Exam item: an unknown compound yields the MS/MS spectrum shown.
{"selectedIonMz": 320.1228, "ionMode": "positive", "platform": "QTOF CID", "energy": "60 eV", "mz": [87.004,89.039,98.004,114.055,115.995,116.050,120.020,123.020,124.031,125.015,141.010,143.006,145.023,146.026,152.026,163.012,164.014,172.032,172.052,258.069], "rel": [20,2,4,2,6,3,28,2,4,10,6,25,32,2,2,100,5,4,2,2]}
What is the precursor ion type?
[M+H]+
Which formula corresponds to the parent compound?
C13H16F3N3O3
Predicted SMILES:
CC(C)n1ncc(C(=O)N2CCC(C(=O)O)C2)c1C(F)(F)F
Which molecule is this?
1-[1-(propan-2-yl)-5-(trifluoromethyl)-1H-pyrazole-4-carbonyl]pyrrolidine-3-carboxylic acid
